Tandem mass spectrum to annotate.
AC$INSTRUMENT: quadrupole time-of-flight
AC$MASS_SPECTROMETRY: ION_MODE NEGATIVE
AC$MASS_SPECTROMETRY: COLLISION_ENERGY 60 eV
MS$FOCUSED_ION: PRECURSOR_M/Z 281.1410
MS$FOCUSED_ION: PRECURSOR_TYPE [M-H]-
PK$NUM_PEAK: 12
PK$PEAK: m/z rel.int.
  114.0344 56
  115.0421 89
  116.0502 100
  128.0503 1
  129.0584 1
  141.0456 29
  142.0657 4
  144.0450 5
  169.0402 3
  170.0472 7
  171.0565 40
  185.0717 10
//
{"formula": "C16H18N4O", "groups": "amide, benzene ring, indole, pyrazole", "smiles": "Cn1cc(CCCNC(=O)c2ccc3cc[nH]c3c2)cn1"}
